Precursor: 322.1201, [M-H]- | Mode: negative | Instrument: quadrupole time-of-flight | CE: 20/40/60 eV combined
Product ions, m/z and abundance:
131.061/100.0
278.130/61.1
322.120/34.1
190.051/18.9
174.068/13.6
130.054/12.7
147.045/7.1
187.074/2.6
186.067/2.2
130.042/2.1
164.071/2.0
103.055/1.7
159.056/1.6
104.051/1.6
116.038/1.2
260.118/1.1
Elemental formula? C18H17N3O3
Structural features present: carboxylic acid, amide, benzene ring, pyrazole
Proposed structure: Cc1ccc2[nH]nc(C(=O)NC(Cc3ccccc3)C(=O)O)c2c1
